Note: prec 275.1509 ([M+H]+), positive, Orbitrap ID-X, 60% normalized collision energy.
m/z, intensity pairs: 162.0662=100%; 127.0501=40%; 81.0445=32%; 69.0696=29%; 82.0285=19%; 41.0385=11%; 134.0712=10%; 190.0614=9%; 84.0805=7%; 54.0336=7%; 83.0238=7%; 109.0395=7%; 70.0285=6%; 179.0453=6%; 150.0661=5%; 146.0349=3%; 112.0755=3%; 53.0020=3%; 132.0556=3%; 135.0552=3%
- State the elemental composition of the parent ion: C14H19N4O2+
- Fragment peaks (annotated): 190.0614 C9H8N3O2+, 162.0662 C8H8N3O+, 134.0712 C7H8N3+, 84.0805 C5H10N+, 82.0285 C4H4NO+, 69.0696 C5H9+, 54.0336 C3H4N+, 41.0385 C3H5+
- Interpret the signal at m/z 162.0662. C8H8N3O+
- Neutral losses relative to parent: C5H11N (piperidine) to 190.0614
- what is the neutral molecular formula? C14H18N4O2
- How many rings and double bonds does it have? 8
- Compound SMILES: COc1ccc2nc(C)c(C(=O)N3CCCCC3)n2n1
